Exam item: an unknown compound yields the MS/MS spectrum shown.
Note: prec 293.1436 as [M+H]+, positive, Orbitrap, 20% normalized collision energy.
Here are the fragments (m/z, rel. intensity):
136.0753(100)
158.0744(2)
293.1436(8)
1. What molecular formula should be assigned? C14H20N4OS
2. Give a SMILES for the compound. Cc1cc(C)c(CNc2nc(C(C)(C)C)ns2)c(=O)[nH]1
